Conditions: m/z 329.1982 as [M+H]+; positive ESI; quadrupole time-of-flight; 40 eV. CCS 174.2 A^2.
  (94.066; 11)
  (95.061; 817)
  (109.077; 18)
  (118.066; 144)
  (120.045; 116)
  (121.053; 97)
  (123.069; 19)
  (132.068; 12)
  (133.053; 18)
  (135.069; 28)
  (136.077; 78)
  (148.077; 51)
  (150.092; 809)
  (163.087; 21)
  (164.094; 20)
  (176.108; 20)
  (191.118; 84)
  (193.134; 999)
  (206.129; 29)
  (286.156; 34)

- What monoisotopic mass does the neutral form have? 328.1899
- Which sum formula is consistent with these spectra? C18H24N4O2
- Formula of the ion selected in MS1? C18H25N4O2+
- Peak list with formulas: 193.134 C11H17N2O+, 150.092 C9H12NO+, 95.061 C5H7N2+
- Degrees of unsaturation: 9
- Give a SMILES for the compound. COc1ccccc1N1CCN(C(=O)CCc2cnn(C)c2)CC1
